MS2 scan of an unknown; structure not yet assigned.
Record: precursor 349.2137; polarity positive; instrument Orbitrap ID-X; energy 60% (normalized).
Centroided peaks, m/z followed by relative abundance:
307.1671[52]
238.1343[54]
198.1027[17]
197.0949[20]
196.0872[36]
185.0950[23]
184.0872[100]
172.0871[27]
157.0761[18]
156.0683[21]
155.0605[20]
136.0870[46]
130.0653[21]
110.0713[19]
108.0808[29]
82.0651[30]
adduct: [M+H]+
formula: C20H24N6
smiles: CC(C)n1cnnc1C1CCN(c2ccnc(-c3ccccc3)n2)CC1
